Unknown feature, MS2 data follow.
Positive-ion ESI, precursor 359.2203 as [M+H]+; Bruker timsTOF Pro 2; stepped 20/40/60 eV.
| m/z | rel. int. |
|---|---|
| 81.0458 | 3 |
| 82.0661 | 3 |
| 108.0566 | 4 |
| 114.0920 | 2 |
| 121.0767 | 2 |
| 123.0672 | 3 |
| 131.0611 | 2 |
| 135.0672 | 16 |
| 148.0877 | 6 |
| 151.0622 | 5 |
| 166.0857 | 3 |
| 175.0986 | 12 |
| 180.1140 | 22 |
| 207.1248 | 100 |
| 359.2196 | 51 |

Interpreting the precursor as [M+H]+ gives M = 359.2203 - 1.0073, i.e. 358.2130 Da.
A 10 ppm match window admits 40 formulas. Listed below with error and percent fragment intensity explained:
C15H27FN6O3 +0.4 ppm, 100%
C18H26N6O2 +3.6 ppm, 100%
C13H27ClN10 +6.0 ppm, 92%
C17H30N2O6 +7.4 ppm, 92%
Tied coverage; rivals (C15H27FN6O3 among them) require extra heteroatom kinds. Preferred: C18H26N6O2, +3.6 ppm, RDBE 9.
Working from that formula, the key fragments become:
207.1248 C10H15N4O+, loss of C8H12N2O
180.1140 C9H14N3O+, loss of C9H13N3O
175.0986 C9H11N4+, loss of C9H16N2O2
151.0622 C6H7N4O+, loss of C12H20N2O
148.0877 C8H10N3+, loss of C10H17N3O2
135.0672 C6H7N4+, loss of C12H20N2O2
108.0566 C5H6N3+, loss of C13H21N3O2
81.0458 C4H5N2+, loss of C14H22N4O2
Thus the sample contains 6-[(2R,4R)-4-methoxy-2-({[1-(2-methoxypyridin-4-yl)ethyl]amino}methyl)pyrrolidin-1-yl]pyrimidin-4-amine (C18H26N6O2), drawn as COc1cc(C(C)NCC2CC(OC)CN2c2cc(N)ncn2)ccn1.
